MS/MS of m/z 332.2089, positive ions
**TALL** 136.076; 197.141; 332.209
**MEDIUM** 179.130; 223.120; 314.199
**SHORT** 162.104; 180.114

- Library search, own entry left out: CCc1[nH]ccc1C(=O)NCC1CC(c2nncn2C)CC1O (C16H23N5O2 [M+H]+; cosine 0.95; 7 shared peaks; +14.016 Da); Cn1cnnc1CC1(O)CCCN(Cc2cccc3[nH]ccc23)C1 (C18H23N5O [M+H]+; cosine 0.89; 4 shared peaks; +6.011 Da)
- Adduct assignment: [M+H]+
- Formula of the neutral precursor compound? C17H25N5O2
- Major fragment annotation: 314.199 C17H24N5O+, 223.120 C10H15N4O2+, 197.141 C9H17N4O+, 179.130 C9H15N4+, 136.076 C8H10NO+
- What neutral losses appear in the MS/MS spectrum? H2O (water) to 314.199
- rdbe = 8
- SMILES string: CC(C)c1[nH]ccc1C(=O)NCC1CC(c2nncn2C)CC1O
- Instrument: Bruker timsTOF Pro 2
- Which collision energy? 20 eV
- Collision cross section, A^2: 181.3
